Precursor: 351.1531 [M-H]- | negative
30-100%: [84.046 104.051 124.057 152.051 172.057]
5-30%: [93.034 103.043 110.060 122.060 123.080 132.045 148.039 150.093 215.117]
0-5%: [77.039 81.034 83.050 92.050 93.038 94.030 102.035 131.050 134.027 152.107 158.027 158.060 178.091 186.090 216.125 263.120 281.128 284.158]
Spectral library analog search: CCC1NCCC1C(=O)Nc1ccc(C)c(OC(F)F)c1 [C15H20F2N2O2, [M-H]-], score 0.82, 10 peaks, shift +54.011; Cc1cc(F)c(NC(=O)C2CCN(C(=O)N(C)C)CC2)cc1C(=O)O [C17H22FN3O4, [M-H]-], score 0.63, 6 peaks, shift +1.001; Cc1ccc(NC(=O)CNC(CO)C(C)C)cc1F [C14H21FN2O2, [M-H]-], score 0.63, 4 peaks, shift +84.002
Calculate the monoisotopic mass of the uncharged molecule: 352.1598
Composition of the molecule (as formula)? C18H22F2N2O3
What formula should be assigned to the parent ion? C18H21F2N2O3-
Which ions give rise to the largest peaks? 148.039 C8H6NO2-, 124.057 C7H7FN-, 104.051 C7H6N-, 103.043 C7H5N-, 84.046 C4H6NO-
Enter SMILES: c1(C)ccc(NC(=O)C2CCN(C(=O)C3CC3)CC2)cc1OC(F)F
Which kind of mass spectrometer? Bruker timsTOF Pro 2
Energy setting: 60 eV
CCS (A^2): 190.6
